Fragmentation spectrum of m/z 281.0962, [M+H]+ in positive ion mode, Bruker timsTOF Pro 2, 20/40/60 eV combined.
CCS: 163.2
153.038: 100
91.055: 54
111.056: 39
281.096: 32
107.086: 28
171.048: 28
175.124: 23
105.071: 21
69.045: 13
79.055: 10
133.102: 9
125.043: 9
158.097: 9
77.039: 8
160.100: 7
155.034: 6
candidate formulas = C13H16N2O3S (+2.7 ppm), C12H18ClFO4 (+4.1 ppm), C7H17N6O2PS (+6.4 ppm), C10H14F2N2O5 (+6.6 ppm), C13H16F4S (-7.0 ppm); 34 CHNOPSFCl formulas within 10 ppm
formula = C13H16N2O3S
fragments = 171.048 C8H11O2S+; 153.038 C8H9OS+; 125.043 C7H9S+; 111.056 C5H7N2O+; 107.086 C8H11+; 105.071 C8H9+; 91.055 C7H7+; 69.045 C3H5N2+
smiles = Cc1nc(C(C)S(=O)(=O)c2ccc(C)c(C)c2)no1
name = 3-[1-(3,4-dimethylbenzenesulfonyl)ethyl]-5-methyl-1,2,4-oxadiazole
